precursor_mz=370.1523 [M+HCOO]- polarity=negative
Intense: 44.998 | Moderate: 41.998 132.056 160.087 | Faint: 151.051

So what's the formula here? C17H19N5O2
Precursor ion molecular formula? C18H20N5O4-
Determine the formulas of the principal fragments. 160.087 C9H10N3-; 151.051 C7H7N2O2-; 41.998 CNO-
How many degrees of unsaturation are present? 11
Substructure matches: amide, methoxy, pyridine, imidazole
Candidate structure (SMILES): CCn1c(CCNC(=O)c2ccc(OC)nc2)nc2cccnc21
Instrument: Orbitrap ID-X
Collision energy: NCE 60
